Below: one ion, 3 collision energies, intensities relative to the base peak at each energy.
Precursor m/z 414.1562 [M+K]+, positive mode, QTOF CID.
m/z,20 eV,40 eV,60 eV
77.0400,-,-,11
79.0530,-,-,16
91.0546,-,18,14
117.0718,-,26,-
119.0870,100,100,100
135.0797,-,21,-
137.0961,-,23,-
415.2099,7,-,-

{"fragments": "137.0961 C9H13O+, 135.0797 C9H11O+, 119.0870 C9H11+, 117.0718 C9H9+, 91.0546 C7H7+, 79.0530 C6H7+, 77.0400 C6H5+", "formula": "C23H25N3O2", "smiles": "COc1ccc(C(C)C(=O)Nc2c(C)c(C3CC3)nn2-c2ccccc2)cc1"}
